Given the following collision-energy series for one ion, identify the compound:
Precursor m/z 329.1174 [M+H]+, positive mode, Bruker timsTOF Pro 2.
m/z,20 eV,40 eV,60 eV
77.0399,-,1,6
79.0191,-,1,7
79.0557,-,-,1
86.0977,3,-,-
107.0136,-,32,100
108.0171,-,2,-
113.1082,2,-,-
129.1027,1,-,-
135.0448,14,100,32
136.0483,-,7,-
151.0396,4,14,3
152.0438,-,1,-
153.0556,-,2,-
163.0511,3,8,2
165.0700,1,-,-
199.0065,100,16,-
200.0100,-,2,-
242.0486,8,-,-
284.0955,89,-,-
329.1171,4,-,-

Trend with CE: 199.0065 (C8H7O4S+) dominant early, 107.0136 (C6H3O2+) dominant late.
Proposed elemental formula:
C14H20N2O5S
Resolved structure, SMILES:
CCCCN(CC(N)=O)S(=O)(=O)c1ccc2c(c1)OCCO2
Identified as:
2-(N-butyl-2,3-dihydro-1,4-benzodioxine-6-sulfonamido)acetamide
